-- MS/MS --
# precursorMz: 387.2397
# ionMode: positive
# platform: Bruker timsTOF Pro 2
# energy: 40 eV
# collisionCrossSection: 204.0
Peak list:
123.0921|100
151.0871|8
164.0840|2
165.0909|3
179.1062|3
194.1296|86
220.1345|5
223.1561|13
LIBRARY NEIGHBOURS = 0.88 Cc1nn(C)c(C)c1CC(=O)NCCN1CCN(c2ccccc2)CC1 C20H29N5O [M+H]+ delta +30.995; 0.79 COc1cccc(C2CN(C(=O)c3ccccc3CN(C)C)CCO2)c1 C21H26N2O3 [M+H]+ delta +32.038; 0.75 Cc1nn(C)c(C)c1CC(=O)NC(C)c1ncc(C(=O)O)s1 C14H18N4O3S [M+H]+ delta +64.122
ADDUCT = [M+H]+
FORMULA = C21H30N4O3
FRAGMENTS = 223.1561 C11H19N4O+, 220.1345 C13H18NO2+, 194.1296 C10H16N3O+, 151.0871 C8H11N2O+, 123.0921 C7H11N2+
SMILES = COc1cc2c(cc1OC)CN(CCNC(=O)Cc1c(C)nn(C)c1C)CC2
